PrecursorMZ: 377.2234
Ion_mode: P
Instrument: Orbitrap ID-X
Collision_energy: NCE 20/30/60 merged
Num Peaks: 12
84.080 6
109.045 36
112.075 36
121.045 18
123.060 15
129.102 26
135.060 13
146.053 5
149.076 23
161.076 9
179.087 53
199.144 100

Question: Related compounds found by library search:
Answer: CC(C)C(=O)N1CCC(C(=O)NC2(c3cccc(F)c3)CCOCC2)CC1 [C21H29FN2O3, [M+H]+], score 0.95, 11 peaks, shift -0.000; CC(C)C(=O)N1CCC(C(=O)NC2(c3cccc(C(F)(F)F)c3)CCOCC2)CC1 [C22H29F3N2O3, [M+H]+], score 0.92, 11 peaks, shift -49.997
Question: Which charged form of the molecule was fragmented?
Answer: [M+H]+
Question: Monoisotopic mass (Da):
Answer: 376.2162
Question: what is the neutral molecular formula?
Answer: C21H29FN2O3
Question: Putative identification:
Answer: N-[4-(4-fluorophenyl)oxan-4-yl]-1-(2-methylpropanoyl)piperidine-4-carboxamide
Question: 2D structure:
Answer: N(C(=O)C1CCN(C(=O)C(C)C)CC1)C1(c2ccc(F)cc2)CCOCC1
